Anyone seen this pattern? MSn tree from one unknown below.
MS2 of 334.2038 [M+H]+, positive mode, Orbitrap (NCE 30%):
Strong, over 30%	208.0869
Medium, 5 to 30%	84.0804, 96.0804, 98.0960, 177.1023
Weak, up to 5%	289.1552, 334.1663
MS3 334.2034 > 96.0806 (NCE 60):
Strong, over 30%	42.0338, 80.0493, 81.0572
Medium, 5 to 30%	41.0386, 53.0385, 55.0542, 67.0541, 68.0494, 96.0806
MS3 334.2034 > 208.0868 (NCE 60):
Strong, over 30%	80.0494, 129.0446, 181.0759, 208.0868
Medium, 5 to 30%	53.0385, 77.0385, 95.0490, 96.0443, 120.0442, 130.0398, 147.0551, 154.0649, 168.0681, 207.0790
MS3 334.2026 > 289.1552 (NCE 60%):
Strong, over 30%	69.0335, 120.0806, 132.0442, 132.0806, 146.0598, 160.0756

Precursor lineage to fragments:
C20H24N5+ -(C14H14N4)-> C6H10N+
C20H24N5+ -(C7H14N2)-> C13H10N3+
C20H24N5+ -(CH5N2)-> C19H19N3+
FORMULA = C20H23N5
SMILES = CN1CCC(CN(C)c2nc(-c3cccnc3)nc3ccccc23)C1
